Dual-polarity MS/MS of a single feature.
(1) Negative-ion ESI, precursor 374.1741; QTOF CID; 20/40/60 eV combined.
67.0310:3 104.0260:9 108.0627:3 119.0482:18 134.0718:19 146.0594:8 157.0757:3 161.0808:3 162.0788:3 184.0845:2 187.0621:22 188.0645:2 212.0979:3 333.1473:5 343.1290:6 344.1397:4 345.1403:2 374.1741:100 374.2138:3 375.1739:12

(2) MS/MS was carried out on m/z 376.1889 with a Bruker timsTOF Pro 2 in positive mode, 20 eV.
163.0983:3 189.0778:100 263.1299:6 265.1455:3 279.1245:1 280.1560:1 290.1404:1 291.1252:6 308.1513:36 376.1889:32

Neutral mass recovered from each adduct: 375.1814 from 374.1741 as [M-H]-, 375.1816 from 376.1889 as [M+H]+.
Composition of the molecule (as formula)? C20H21N7O
Which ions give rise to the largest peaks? from the [M+H]+ precursor, 308.1513 C17H18N5O+; 291.1252 C17H15N4O+; 189.0778 C9H9N4O+
Candidate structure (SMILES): Cn1cc(-c2nn(C)cc2C(=O)NCc2cccc(Cn3cccn3)c2)cn1
